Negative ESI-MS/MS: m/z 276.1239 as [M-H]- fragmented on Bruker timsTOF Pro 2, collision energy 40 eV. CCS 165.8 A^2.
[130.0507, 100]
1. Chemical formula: C15H19NO4
2. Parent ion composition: C15H18NO4-
3. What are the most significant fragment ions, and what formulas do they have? 130.0507 C5H8NO3-
4. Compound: 4-(3-phenylbutanoyl)morpholine-2-carboxylic acid
5. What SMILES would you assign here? CC(CC(=O)N1CCOC(C(=O)O)C1)c1ccccc1
